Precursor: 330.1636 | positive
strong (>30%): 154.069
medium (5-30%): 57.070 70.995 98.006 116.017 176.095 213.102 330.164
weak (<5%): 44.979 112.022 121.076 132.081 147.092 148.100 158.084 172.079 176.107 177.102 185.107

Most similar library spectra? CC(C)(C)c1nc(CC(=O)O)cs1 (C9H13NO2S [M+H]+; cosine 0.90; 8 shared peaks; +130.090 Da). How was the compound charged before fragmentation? [M+H]+. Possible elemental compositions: C18H23N3OS (+0.4 ppm), C10H25ClFN7S (-0.4 ppm), C8H21F2N9OS (+1.6 ppm), C15H24FN3O2S (-3.0 ppm), C9H24ClN7O4 (-4.6 ppm); 18 CHNOPSFCl formulas within 5 ppm. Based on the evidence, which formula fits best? C18H23N3OS. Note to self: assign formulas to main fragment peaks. 176.095 C10H12N2O+; 154.069 C8H12NS+; 121.076 C7H9N2+; 98.006 C4H4NS+; 57.070 C4H9+. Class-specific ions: 57.070 = butyl cation. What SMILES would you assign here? CC(C)(C)c1nc(CNc2ccc3c(c2)CCCC(=O)N3)cs1. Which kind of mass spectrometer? Orbitrap ID-X, MSn scans merged into one pseudo-MS2. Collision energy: merged NCE 20/30/40/60.
